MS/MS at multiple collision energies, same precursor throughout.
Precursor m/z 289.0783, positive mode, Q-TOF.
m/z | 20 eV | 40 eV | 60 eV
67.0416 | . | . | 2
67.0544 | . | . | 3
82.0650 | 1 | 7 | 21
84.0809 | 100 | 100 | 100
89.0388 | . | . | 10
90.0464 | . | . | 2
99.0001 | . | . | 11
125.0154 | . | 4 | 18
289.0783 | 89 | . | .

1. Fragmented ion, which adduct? [M+H]+
2. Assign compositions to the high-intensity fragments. 125.0154 C7H6Cl+; 84.0809 C5H10N+; 82.0650 C5H8N+
3. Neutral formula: C12H17ClN2O2S
4. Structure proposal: Cc1ccc(S(=O)(=O)NC2CCNCC2)c(Cl)c1
